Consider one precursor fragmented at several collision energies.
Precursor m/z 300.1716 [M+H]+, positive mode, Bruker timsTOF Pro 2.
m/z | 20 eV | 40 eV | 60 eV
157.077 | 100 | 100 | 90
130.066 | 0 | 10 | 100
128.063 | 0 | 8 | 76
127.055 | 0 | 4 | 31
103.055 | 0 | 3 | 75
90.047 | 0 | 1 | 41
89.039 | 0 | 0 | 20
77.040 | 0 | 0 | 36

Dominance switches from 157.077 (C10H9N2+) to 130.066 (C9H8N+) across the collision energy range.
FRAGMENTS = 157.077 C10H9N2+; 130.066 C9H8N+; 103.055 C8H7+; 90.047 C7H6+; 89.039 C7H5+; 77.040 C6H5+
FORMULA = C17H21N3O2
SMILES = c1cnn(-c2ccc(CN3CCOCC34CCOC4)cc2)c1
